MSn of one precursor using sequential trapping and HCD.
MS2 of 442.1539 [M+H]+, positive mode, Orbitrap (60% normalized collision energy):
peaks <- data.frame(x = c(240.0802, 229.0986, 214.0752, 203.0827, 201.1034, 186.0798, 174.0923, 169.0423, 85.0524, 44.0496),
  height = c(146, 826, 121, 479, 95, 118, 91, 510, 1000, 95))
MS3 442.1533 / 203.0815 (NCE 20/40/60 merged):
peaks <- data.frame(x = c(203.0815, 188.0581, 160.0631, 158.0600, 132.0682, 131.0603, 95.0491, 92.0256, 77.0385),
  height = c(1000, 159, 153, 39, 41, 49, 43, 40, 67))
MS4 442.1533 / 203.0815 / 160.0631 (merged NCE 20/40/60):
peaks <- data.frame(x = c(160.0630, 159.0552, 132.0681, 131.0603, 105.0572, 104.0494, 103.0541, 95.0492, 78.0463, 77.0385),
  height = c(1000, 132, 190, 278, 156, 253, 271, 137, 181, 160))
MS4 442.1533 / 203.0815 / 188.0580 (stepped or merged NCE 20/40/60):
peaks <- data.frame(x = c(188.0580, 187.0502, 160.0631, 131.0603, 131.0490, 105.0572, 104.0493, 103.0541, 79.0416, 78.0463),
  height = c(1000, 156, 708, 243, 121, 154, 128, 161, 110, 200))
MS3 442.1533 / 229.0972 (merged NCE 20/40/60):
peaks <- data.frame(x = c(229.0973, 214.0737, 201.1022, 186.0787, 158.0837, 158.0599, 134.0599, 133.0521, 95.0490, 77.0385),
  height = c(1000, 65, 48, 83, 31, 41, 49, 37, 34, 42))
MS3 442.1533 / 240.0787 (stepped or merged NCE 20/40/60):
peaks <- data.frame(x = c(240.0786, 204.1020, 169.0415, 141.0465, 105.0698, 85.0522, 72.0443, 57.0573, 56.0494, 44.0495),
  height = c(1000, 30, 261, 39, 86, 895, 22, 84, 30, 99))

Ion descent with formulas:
C23H25ClN3O4+, minus C12H14ClNO2 gives C11H11N2O2+, minus C2H3O gives C9H8N2O+
C23H25ClN3O4+, minus C12H14ClNO2 gives C11H11N2O2+, minus CH3 gives C10H8N2O2+
C23H25ClN3O4+, minus C10H12ClNO2 gives C13H13N2O2+
C23H25ClN3O4+, minus C11H10N2O2 gives C12H15ClNO2+
Composition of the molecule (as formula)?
C23H24ClN3O4
Structure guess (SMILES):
COc1ccc(-c2ccc(=O)n(CCNC(=O)COc3cc(C)c(Cl)c(C)c3)n2)cc1
